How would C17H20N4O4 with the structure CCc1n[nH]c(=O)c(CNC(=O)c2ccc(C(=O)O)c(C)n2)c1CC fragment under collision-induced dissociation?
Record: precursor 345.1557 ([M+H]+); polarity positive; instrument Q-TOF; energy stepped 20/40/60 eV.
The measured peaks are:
strong (>30%): 165.1029 345.1562
medium (5-30%): 109.0771 136.0399 137.1081 181.0616
weak (<5%): 82.0661 92.0502 94.0660 110.0609 118.0294 149.0718 164.0348
Collision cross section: 185.2
